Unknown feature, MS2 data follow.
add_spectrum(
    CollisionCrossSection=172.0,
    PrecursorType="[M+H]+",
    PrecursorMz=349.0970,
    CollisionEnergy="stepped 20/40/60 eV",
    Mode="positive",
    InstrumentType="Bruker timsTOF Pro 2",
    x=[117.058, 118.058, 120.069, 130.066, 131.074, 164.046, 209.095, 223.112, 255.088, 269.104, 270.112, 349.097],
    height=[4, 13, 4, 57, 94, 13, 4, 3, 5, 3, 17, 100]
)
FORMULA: C15H16N4O4S
SMILES: c1cccc2c1CN(c1ccc([N+](=O)[O-])cn1)CCN2S(C)(=O)=O
NAME: 1-methanesulfonyl-4-(5-nitropyridin-2-yl)-2,3,4,5-tetrahydro-1H-1,4-benzodiazepine
